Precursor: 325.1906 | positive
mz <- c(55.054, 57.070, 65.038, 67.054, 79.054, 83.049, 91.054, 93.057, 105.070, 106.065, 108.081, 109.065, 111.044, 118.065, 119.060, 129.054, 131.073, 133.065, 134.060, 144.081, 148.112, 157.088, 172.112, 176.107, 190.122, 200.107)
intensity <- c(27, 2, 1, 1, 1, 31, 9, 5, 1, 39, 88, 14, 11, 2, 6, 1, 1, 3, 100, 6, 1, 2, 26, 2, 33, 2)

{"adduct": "[M+H]+", "formula": "C20H24N2O2", "fragments": "190.122 C12H16NO+, 134.060 C8H8NO+, 108.081 C7H10N+, 106.065 C7H8N+, 83.049 C5H7O+", "groups": "amide; benzene ring", "smiles": "N(C(=O)CCCCC(=O)Nc1cccc(C)c1)c1cccc(C)c1", "instrument": "Orbitrap ID-X", "collision_energy": "NCE 60"}
